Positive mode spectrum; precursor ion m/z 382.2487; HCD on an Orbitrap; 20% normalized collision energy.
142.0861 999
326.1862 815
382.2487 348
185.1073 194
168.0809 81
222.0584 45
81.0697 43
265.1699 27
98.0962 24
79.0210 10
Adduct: [M+H]+
Formula: C23H31N3O2
Precursor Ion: C23H32N3O2+
Fragments: 326.1862 C19H24N3O2+; 185.1073 C12H13N2+; 168.0809 C12H10N+; 142.0861 C7H12NO2+; 81.0697 C6H9+
Smiles: CC(C)(C)OC(=O)NC1CCC(NCc2cccc(-c3ccncc3)c2)CC1
